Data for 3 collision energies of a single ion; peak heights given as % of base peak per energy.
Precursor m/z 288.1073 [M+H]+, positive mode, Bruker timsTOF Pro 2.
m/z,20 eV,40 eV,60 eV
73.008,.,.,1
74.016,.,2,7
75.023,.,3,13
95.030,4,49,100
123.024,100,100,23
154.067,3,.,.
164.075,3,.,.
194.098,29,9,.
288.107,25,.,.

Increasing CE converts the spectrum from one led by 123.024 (C7H4FO+) to one led by 95.030 (C6H4F+).
- MS2 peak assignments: 194.098 C11H13FNO+, 123.024 C7H4FO+, 95.030 C6H4F+, 75.023 C6H3+
- Formula: C13H18FNO3S
- Output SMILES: O=S(=O)(CC)CC(C)N(C)C(=O)c1cccc(F)c1
